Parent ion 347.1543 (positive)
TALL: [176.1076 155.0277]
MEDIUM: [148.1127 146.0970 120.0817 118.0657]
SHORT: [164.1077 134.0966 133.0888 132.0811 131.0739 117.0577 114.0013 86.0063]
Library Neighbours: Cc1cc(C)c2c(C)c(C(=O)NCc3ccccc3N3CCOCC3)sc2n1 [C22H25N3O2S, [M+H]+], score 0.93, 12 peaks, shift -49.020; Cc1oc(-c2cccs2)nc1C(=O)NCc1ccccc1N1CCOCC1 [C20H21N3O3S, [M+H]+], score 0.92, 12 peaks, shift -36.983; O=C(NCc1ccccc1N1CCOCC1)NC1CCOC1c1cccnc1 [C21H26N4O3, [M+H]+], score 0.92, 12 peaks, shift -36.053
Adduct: [M+H]+
Neutral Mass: 346.1463
Candidate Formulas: C25H18N2 (+0.1 ppm), C17H22N4O2S (+2.0 ppm), C14H20F6N2O (-2.8 ppm), C14H23F5N2S (-9.2 ppm); 69 CHNOPSFCl formulas within 10 ppm
Formula: C17H22N4O2S
Smiles: CNc1snc(C)c1C(=O)NCc1ccccc1N1CCOCC1
Name: 3-methyl-5-(methylamino)-N-{[2-(morpholin-4-yl)phenyl]methyl}-1,2-thiazole-4-carboxamide
Instrument: Bruker timsTOF Pro 2
Collision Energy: 40 eV
Ccs: 178.7
